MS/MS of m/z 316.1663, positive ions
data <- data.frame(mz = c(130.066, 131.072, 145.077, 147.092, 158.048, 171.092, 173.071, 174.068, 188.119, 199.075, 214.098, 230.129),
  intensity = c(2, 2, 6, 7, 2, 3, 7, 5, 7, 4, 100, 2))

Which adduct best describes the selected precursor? [M+H]+
So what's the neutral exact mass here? 315.1583
Which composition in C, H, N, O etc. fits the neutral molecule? C17H21N3O3
Annotated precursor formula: C17H22N3O3+
What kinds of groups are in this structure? amide, benzene ring, pyrazole
SMILES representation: Cc1cc(NC(=O)CC2OCCCO2)n(-c2ccccc2C)n1
Instrument: Bruker timsTOF Pro 2
Collision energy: 40 eV
Collision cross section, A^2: 169.9
